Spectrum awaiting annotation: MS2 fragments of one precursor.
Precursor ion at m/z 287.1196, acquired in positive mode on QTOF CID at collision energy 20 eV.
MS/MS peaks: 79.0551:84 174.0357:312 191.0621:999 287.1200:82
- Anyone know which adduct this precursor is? [M+H]+
- Provide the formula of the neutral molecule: C16H15FN2O2
- Connectivity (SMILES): O=C(NC1C=CC(CO)C1)c1cc(F)cc2cccnc12
- Name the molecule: 6-fluoro-N-[(1S,4R)-4-(hydroxymethyl)cyclopent-2-en-1-yl]quinoline-8-carboxamide
